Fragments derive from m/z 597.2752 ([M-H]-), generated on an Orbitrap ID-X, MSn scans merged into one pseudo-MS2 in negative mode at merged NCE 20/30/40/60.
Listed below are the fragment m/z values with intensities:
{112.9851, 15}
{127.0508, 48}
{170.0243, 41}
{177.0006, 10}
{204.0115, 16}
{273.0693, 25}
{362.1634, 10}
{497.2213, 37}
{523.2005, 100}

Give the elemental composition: C31H42N4O6S
Annotation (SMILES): CC(C(=O)NC(C(=O)N1CCCC1c1nc(C(=O)c2cccc(O)c2)cs1)C1CCCCC1)N(C)C(=O)OC(C)(C)C
Name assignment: cIAP1 ligand 1
